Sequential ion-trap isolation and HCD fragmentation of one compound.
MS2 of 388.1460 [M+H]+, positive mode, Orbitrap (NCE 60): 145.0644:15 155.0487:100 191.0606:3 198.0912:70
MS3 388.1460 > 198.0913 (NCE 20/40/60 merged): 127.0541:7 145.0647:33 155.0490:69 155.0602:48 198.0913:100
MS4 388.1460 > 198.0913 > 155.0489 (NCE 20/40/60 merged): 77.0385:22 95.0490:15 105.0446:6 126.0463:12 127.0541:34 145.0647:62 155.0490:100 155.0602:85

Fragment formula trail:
C23H19FN3O2+ -(C10H7FN2O)-> C13H12NO+ -(C2H5N)-> C11H7O+
Question: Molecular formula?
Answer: C23H18FN3O2
Question: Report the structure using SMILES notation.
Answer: O(CCNC(=O)c1ccc2ccccc2c1)c1ccc(-c2ccc(F)cc2)nn1
